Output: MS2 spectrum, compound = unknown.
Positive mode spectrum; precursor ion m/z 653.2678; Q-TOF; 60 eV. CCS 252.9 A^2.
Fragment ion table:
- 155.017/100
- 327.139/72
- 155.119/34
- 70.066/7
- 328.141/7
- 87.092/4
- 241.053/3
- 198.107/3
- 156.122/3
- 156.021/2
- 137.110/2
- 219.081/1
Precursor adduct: [2M+H]+. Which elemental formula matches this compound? C15H22N2O4S. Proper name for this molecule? 1-[(3R)-3-aminopyrrolidin-1-yl]-3-(4-methoxybenzenesulfonyl)-2-methylpropan-1-one. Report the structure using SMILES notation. COc1ccc(S(=O)(=O)CC(C)C(=O)N2CCC(N)C2)cc1.
